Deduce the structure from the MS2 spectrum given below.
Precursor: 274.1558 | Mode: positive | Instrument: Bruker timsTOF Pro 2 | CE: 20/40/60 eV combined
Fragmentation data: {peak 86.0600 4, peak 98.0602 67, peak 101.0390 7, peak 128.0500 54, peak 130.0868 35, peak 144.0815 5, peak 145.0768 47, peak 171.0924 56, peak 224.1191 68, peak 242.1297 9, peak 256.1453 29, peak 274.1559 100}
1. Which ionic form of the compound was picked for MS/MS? [M+H]+
2. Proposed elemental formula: C15H19N3O2
3. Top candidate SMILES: O(C)CCC(=O)NCCNc1ccc2ccccc2n1
